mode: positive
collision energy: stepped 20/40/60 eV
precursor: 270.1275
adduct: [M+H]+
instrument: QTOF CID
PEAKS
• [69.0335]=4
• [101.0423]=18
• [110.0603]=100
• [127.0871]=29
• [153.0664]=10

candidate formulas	C12H19N3O2S (+1.6 ppm), C10H24NO3PS (-4.6 ppm), C9H17F2N3O4 (+5.6 ppm); 19 CHNOPSFCl formulas within 10 ppm
formula	C12H19N3O2S
fragments	127.0871 C6H11N2O+, 110.0603 C6H8NO+, 101.0423 C5H9S+
name	3-[(4,5-dimethyl-1,3-oxazol-2-yl)methyl]-1-[(thiolan-2-yl)methyl]urea
smiles	Cc1nc(CNC(=O)NCC2CCCS2)oc1C
